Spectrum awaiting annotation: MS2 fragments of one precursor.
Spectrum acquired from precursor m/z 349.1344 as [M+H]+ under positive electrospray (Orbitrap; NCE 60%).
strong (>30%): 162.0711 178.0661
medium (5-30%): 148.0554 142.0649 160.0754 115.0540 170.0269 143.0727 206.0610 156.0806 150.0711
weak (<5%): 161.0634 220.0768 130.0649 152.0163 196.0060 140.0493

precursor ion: C21H18FN2O2+
fragments: 206.0610 C11H9FNO2+; 178.0661 C10H9FNO+; 162.0711 C10H9FN+; 160.0754 C10H10NO+; 156.0806 C11H10N+; 148.0554 C9H7FN+; 143.0727 C10H9N+; 142.0649 C10H8N+
formula: C21H17FN2O2
rdbe: 14
class: Indoles and derivatives / Indolyl carboxylic acids and derivatives
smiles: Cc1c(Cc2ccc3ccccc3n2)c2cc(F)ccc2n1CC(=O)O
